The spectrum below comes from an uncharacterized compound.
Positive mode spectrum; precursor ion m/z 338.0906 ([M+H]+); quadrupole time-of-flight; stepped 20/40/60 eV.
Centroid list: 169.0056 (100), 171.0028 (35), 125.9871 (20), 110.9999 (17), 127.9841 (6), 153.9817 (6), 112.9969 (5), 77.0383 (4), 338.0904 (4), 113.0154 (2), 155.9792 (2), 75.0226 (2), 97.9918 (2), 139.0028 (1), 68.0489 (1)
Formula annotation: C15H16ClN3O4
Canonical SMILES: COc1ccc(Cl)cc1C(=O)N1CC(O)CC1c1nc(C)no1
